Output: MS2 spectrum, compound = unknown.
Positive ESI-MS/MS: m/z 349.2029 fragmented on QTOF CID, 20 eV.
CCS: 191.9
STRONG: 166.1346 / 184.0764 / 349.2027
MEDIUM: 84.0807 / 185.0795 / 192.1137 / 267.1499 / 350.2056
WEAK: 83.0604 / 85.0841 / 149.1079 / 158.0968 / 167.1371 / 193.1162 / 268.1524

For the [M+H]+ case the neutral comes to 349.2029 - 1.0073 = 348.1956 Da.
10 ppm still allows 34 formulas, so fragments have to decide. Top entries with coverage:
C18H25FN4O2 -1.5 ppm, 69%
C21H24N4O +1.8 ppm, 75%
C11H22F2N10O +2.9 ppm, 75%
C18H28N4OS -7.9 ppm, 69%
Fragment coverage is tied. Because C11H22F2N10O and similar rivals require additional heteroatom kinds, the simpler C21H24N4O is chosen (+1.8 ppm; RDBE 12).
Fragment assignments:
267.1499 C17H19N2O+, loss of C4H6N2
192.1137 C10H14N3O+, loss of C11H11N
184.0764 C12H10NO+, loss of C9H15N3
166.1346 C9H16N3+, loss of C12H9NO
158.0968 C11H12N+, loss of C10H13N3O
149.1079 C9H13N2+, loss of C12H12N2O
84.0807 C5H10N+, loss of C16H15N3O; tetrahydropyridinium (piperidine type)
Cleaved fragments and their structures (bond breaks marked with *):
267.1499 *C1CCCCN1C(=O)c1ccc(Cc2ccccc2)[nH]1
192.1137 *C(=O)N1CCCCC1c1ccnn1C
184.0764 *C(=O)c1ccc(Cc2ccccc2)[nH]1
166.1346 *N1CCCCC1c1ccnn1C
The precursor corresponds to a C21H24N4O species with structure Cn1nccc1C1CCCCN1C(=O)c1ccc(Cc2ccccc2)[nH]1.
